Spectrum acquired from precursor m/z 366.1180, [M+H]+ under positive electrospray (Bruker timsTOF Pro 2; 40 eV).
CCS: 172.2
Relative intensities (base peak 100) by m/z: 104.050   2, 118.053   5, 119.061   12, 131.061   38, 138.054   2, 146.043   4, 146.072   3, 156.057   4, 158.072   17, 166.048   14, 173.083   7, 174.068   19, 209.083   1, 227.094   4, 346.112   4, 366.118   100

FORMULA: C16H14F3N5O2
SMILES: O=C1CC(c2nc(Cn3cnc4ccccc43)no2)CN1CC(F)(F)F
NAME: 4-{3-[(1H-1,3-benzodiazol-1-yl)methyl]-1,2,4-oxadiazol-5-yl}-1-(2,2,2-trifluoroethyl)pyrrolidin-2-one
